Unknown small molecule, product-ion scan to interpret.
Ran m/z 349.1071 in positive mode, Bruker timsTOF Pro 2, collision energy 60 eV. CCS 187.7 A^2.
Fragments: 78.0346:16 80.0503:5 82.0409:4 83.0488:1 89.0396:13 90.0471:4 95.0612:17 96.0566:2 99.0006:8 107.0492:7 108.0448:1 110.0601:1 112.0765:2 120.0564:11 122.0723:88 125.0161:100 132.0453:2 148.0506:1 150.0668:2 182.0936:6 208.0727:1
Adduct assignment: [M+H]+. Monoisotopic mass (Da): 348.0989. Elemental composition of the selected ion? C16H18ClN4O3+. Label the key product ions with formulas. 125.0161 C7H6Cl+, 120.0564 C6H6N3+, 90.0471 C7H6+, 89.0396 C7H5+, 82.0409 C3H4N3+. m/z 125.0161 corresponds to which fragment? C7H6Cl+. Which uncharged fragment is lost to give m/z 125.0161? C9H12N4O3. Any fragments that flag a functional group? 125.0161 = chlorobenzyl. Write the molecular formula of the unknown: C16H17ClN4O3. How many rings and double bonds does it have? 10. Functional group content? ester, amide, methoxy, benzene ring, aryl chloride. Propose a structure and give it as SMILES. n12c(nnc1C(=O)NCc1ccc(Cl)cc1)CC(C(=O)OC)CC2.
